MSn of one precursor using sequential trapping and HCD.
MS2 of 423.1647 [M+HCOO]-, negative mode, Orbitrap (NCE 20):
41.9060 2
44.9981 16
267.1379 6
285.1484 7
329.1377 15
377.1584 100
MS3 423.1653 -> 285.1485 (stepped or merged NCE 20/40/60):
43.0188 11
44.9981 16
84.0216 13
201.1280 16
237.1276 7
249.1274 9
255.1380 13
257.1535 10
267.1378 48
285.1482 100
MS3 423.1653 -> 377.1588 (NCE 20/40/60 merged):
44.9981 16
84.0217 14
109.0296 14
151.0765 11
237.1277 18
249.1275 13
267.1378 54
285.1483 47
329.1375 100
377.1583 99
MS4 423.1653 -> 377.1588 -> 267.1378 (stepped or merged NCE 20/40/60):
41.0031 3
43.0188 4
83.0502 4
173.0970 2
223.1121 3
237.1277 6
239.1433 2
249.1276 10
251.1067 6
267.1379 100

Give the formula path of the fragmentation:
C21H27O9- -(C3H6O6)-> C18H21O3-
C21H27O9- -(CH2O2)-> C20H25O7- -(C2H6O5)-> C18H19O2-
1. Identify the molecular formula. C20H26O7
2. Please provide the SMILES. CC1CC2OCC3(O)CCC(O)C(C14CC(c1ccoc1)OC4=O)C23CO
3. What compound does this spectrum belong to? challenge-201
